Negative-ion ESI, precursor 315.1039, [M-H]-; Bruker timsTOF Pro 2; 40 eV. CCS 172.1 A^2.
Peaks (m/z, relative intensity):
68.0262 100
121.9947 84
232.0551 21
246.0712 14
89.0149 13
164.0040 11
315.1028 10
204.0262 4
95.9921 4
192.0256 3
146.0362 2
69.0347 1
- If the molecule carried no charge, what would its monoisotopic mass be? 316.1106
- Which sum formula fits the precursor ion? C14H15N6OS-
- m/z 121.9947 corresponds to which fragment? C5H2N2S-
- Which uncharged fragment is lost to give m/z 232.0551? C3H5N3
- Neutral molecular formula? C14H16N6OS
- Unsaturation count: 10
- In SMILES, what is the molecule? N#Cc1ccsc1NC(=O)CN1CCCC1Cn1cncn1
- Name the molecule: N-(3-cyanothiophen-2-yl)-2-{2-[(1H-1,2,4-triazol-1-yl)methyl]pyrrolidin-1-yl}acetamide
